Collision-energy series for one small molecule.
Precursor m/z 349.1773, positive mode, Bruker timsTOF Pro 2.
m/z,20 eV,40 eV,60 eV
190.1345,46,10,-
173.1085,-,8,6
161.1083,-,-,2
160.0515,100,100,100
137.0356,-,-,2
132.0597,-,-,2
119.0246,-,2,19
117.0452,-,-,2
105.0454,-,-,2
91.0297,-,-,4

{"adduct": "[M+H]+", "fragments": "190.1345 C11H16N3+; 160.0515 C8H6N3O+", "formula": "C19H20N6O", "smiles": "O=C(Nc1ccc2nccn2c1)N1Cc2cccnc2N2CCCC2C1"}
